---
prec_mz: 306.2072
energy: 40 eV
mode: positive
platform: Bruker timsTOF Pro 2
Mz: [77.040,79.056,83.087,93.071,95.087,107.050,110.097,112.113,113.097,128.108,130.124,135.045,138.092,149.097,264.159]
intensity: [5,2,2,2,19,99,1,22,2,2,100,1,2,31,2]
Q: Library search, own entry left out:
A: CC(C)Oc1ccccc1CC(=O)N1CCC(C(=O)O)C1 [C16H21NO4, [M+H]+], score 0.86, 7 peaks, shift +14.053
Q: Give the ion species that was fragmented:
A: [M+H]+
Q: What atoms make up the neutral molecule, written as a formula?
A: C18H27NO3
Q: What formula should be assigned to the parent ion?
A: C18H28NO3+
Q: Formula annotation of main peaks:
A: 149.097 C10H13O+, 130.124 C7H16NO+, 107.050 C7H7O+
Q: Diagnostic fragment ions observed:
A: 77.040 = phenyl
Q: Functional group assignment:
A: amide; alcohol; benzene ring; piperidine
Q: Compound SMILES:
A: CC(C)Oc1cccc(CC(=O)N2CCC(CO)CC2C)c1
Q: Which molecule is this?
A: 1-[(2S,4S)-4-(hydroxymethyl)-2-methylpiperidin-1-yl]-2-[3-(propan-2-yloxy)phenyl]ethan-1-one
